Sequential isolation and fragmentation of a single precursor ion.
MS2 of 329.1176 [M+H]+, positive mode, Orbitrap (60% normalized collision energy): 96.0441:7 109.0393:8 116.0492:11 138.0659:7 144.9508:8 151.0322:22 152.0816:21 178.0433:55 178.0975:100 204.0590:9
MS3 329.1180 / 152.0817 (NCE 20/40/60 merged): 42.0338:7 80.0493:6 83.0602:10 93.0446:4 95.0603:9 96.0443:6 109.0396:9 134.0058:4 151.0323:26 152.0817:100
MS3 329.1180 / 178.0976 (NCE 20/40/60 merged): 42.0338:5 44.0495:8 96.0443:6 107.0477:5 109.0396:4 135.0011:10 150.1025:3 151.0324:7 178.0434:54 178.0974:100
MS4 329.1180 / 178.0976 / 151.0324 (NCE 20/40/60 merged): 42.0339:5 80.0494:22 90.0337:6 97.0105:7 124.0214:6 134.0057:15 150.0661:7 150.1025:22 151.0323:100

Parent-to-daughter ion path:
C15H17N6OS+, minus C8H7N3S gives C7H10N3O+
C15H17N6OS+, minus C6H5N3S gives C9H12N3O+
1. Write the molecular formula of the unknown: C15H16N6OS
2. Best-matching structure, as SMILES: COc1ccnc(N2CCN(c3ncnc4ccsc34)CC2)n1
